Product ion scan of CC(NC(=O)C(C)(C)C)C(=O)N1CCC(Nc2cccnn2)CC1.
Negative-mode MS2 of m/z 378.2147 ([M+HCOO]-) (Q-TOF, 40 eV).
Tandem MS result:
Ion m/z = 94.0409 126.0919 154.0874 177.1143 332.2086
Rel. Int. = 27 6 21 100 33
ion = [C4H4N3-] [C7H12NO-] [C8H12NO2-] [C9H13N4-] [C17H26N5O2-]
CCS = 191.1
